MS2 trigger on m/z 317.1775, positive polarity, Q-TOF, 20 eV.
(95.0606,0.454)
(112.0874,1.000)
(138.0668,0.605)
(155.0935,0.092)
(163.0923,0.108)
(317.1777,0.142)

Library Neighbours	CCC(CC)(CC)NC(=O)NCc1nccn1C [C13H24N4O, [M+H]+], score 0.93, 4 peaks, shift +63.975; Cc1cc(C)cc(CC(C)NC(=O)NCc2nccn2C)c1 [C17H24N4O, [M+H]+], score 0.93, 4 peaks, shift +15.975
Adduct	[M+H]+
Candidate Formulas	C17H21FN4O (+0.9 ppm), C11H26ClFN4O3 (+7.8 ppm), C10H26FN4O4P (+8.4 ppm); 26 CHNOPSFCl formulas within 10 ppm
Formula	C17H21FN4O
Smiles	CC1CCc2c(F)cccc2C1NC(=O)NCc1nccn1C
